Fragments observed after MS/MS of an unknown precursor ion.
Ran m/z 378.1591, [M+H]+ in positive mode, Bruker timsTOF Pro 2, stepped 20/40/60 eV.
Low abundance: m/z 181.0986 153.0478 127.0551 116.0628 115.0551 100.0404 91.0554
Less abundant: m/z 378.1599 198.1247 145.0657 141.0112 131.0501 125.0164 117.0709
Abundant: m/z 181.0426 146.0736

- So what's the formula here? C19H24ClN3O3
- Structural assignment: c12c(Cl)cccc1C(NC(=O)CCc1nc(C(C)(C)C)no1)CCCO2
